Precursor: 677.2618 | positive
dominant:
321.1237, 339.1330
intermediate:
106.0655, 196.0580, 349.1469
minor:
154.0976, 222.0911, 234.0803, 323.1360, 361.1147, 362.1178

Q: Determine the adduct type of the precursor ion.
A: [2M+H]+
Q: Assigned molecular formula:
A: C19H18N2O4
Q: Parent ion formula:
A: C38H37N4O8+
Q: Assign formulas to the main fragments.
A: 339.1330 C19H19N2O4+; 321.1237 C19H17N2O3+; 106.0655 C7H8N+
Q: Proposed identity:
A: 4-{[(5-oxo-1-phenylpyrrolidin-3-yl)formamido]methyl}benzoic acid
Q: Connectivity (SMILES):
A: O=C(O)c1ccc(CNC(=O)C2CC(=O)N(c3ccccc3)C2)cc1
Q: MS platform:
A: Bruker timsTOF Pro 2
Q: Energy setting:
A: 40 eV
Q: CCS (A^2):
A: 245.1
